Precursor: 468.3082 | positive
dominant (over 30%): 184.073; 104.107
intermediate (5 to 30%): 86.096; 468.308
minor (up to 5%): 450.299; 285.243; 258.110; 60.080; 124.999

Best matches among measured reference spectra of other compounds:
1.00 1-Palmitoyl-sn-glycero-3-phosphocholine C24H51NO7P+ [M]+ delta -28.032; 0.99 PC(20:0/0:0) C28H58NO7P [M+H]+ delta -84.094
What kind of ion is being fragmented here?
[M]+
Proposed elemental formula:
C22H47NO7P+
Precursor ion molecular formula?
C22H47NO7P+
How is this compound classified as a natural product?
Fatty acids / Glycerophospholipids / Glycerophosphocholines
Which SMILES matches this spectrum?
CCCCCCCCCCCCCC(=O)OCC(O)COP(=O)(O)OCC[N+](C)(C)C
Putative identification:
1-Myristoyl-sn-glycero-3-phosphocholine
Which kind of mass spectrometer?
Orbitrap ID-X
CE:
NCE 30%
